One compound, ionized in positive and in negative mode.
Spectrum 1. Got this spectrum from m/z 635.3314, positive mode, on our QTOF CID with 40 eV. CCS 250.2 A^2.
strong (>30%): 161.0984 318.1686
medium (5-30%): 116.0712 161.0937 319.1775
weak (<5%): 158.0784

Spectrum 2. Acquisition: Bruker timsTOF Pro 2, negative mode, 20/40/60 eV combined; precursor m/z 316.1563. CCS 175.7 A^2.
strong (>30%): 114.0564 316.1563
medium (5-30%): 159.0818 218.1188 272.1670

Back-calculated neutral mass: 317.1621 from 635.3314 as [2M+H]+; 317.1636 from 316.1563 as [M-H]-.
Chemical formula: C18H23NO4
Annotated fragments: from the [M-H]- precursor, 272.1670 C17H22NO2-; 218.1188 C13H16NO2-; 159.0818 C11H11O-; 114.0564 C5H8NO2-
Connectivity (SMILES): COc1ccc2c(c1)CCCC2CC(=O)N1CCC(C(=O)O)C1
